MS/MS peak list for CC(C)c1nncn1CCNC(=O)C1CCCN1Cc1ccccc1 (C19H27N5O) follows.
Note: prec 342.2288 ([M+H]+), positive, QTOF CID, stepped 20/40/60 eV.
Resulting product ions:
160.1126 (100, C11H14N+), 91.0549 (63, C7H7+), 231.1496 (20, C14H19N2O+), 342.2294 (8, C19H28N5O+)
